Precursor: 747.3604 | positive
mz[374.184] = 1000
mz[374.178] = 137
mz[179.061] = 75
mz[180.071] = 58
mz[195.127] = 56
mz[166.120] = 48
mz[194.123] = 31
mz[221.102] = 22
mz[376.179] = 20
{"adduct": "[2M+H]+", "neutral_mass": "373.1750", "formula": "C18H23N5O4", "precursor_ion": "C36H47N10O8+", "groups": "lactam, methoxy, urea, benzene ring, pyrazole", "smiles": "COc1ccc(NC(=O)NC2CCN(c3cc(C)nn3C)C2=O)cc1OC", "instrument": "Bruker timsTOF Pro 2", "collision_energy": "40 eV", "ccs": "272.3"}
